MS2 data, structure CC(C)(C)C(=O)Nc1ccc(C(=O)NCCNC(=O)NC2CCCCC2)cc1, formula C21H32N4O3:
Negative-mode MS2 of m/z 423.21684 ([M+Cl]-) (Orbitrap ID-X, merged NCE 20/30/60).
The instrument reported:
176.10673 32 C9H12N4-
262.15494 99 C14H20N3O2-
387.23918 100 C21H31N4O3-
423.21518 64
